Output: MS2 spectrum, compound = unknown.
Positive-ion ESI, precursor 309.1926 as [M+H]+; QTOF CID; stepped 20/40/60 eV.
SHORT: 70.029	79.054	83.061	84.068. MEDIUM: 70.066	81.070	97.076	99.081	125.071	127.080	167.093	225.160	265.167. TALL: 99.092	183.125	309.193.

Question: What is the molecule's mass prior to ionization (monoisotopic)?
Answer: 308.1848
Question: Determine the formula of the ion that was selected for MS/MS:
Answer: C15H25N4O3+
Question: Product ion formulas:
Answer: 225.160 C12H21N2O2+; 183.125 C8H15N4O+; 167.093 C7H11N4O+; 99.092 C5H11N2+; 99.081 C6H11O+
Question: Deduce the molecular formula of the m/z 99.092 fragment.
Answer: C5H11N2+
Question: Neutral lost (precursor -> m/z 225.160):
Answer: C3H4N2O
Question: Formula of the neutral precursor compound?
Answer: C15H24N4O3
Question: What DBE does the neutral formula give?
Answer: 6
Question: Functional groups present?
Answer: amide, tertiary amine, piperazine
Question: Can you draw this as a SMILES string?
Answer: Cc1nc(CN2CCN(C(=O)C3CCCOC3C)CC2)no1
Question: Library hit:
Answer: 1-[(5-methyl-1,2,4-oxadiazol-3-yl)methyl]-4-(2-methyloxane-3-carbonyl)piperazine
